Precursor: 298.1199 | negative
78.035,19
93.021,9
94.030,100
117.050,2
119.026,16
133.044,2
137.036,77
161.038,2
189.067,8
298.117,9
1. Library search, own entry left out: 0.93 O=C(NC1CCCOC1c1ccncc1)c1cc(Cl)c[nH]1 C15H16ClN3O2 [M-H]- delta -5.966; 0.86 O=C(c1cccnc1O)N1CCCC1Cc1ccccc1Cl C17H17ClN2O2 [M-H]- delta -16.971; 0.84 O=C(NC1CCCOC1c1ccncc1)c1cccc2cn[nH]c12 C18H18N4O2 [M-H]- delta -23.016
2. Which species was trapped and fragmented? [M-H]-
3. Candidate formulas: C16H17N3O3 (+0.6 ppm), C9H23ClN5O2P (-2.0 ppm), C16H17F4N (-8.5 ppm); 32 CHNOPSFCl formulas within 10 ppm
4. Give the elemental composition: C16H17N3O3
5. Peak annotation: 189.067 C10H9N2O2-, 137.036 C6H5N2O2-, 119.026 C6H3N2O-, 94.030 C5H4NO-, 93.021 C5H3NO-, 78.035 C5H4N-
6. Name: 5-hydroxy-N-[(2R,3S)-2-(pyridin-4-yl)oxan-3-yl]pyridine-3-carboxamide
7. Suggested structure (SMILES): C1CCC(NC(=O)c2cncc(O)c2)C(c2ccncc2)O1
8. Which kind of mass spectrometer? Bruker timsTOF Pro 2
9. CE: 40 eV
10. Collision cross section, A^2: 177.4
